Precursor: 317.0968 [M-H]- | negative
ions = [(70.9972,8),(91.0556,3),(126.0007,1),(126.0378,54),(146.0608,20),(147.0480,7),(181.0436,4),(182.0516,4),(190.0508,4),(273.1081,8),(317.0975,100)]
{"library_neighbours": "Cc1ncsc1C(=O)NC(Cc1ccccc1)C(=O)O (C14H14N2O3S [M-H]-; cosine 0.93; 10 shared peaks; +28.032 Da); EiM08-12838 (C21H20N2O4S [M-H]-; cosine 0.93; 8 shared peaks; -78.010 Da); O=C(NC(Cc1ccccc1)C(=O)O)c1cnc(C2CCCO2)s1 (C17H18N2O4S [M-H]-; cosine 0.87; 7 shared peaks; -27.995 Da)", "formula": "C16H18N2O3S", "precursor_ion": "C16H17N2O3S-", "fragments": "273.1081 C15H17N2OS-; 190.0508 C10H8NO3-; 182.0516 C8H10N2OS-; 181.0436 C8H9N2OS-; 146.0608 C9H8NO-; 126.0378 C6H8NS-", "neutral_losses": "CO2 (carbon dioxide) to 273.1081", "rdbe": "9", "smiles": "CCc1nc(C)c(C(=O)NC(Cc2ccccc2)C(=O)O)s1", "instrument": "Bruker timsTOF Pro 2", "collision_energy": "20 eV", "ccs": "178.3"}
